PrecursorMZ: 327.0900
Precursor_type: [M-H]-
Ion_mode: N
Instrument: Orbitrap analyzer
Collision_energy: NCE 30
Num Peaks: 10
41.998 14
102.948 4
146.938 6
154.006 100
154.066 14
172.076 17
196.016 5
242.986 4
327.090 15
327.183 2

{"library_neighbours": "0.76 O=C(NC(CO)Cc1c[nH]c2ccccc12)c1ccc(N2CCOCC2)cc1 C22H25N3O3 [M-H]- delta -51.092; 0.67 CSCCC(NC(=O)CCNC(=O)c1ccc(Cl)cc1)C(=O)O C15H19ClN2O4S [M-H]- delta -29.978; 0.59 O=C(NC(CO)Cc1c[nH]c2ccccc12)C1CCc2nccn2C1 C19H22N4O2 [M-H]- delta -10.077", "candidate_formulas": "C16H21FO2S2 (+1.8 ppm), C18H17ClN2O2 (-1.8 ppm), C11H16F4N4OS (-2.5 ppm), C10H14FN8O2P (+3.5 ppm), C15H17FO7 (+4.4 ppm); 33 CHNOPSFCl formulas within 5 ppm", "formula": "C18H17ClN2O2", "fragments": "172.076 C11H10NO-; 154.066 C11H8N-; 154.006 C7H5ClNO-", "smiles": "O=C(NC(CO)Cc1c[nH]c2ccccc12)c1ccc(Cl)cc1"}
